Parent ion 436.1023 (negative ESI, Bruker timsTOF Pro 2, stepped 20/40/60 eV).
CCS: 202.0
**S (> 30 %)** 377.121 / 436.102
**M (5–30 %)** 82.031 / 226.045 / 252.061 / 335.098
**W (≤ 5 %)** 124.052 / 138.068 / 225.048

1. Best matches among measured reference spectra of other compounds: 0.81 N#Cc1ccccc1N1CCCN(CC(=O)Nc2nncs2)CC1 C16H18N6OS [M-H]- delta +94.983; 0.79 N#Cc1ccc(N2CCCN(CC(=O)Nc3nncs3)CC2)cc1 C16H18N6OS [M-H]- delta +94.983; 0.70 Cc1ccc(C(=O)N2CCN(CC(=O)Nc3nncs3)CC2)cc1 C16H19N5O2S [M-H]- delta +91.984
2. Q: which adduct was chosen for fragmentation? [M-H]-
3. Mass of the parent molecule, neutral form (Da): 437.1093
4. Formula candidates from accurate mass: C20H19N7OS2 (+0.7 ppm), C25H16FN5S (-3.4 ppm), C15H27F3NO4PS2 (+5.6 ppm); 244 CHNOPSFCl formulas within 10 ppm
5. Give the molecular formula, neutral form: C20H19N7OS2
6. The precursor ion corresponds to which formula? C20H18N7OS2-
7. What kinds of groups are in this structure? amide, tertiary amine, benzene ring, piperazine, thiophene, pyrimidine
8. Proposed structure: O=C(CN1CCN(c2ncnc3sc(-c4ccccc4)cc23)CC1)Nc1nncs1
